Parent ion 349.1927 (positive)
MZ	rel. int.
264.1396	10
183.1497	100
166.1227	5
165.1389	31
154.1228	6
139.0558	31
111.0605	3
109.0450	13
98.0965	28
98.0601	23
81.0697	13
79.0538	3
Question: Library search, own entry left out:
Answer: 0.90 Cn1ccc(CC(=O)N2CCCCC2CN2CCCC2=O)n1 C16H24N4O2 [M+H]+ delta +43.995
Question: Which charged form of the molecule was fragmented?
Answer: [M+H]+
Question: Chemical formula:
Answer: C19H25FN2O3
Question: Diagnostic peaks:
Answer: 109.0450 = fluorobenzyl
Question: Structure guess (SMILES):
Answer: COc1ccc(F)cc1CC(=O)N1CCCCC1CN1CCCC1=O
Question: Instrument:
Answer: Bruker timsTOF Pro 2
Question: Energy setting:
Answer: 40 eV
Question: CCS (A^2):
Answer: 180.4
